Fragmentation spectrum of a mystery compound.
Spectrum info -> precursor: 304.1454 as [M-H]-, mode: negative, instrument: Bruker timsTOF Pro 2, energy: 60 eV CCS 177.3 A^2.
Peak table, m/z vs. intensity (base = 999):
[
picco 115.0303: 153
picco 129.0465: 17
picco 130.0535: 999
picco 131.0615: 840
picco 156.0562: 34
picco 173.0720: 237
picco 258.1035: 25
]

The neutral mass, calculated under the [M-H]- assumption, is 304.1454 + 1.0073 = 305.1527 Da.
A 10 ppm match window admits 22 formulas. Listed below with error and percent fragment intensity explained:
C19H19N3O -0.4 ppm, 98%
C9H17F2N9O +0.9 ppm, 93%
C16H20FN3O2 -4.2 ppm, 97%
Of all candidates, C19H19N3O explains the product ions best (-0.4 ppm, RDBE 12).
Sub-formulas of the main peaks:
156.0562 C9H6N3-, loss of C10H12O
131.0615 C8H7N2-, loss of C11H11NO
130.0535 C8H6N2-, loss of C11H12NO
115.0303 C7H3N2-, loss of C12H15NO
Record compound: 2-methyl-N-(1-phenylcyclobutyl)-1H-1,3-benzodiazole-4-carboxamide [C19H19N3O] c1(C2(NC(=O)c3cccc4[nH]c(C)nc34)CCC2)ccccc1
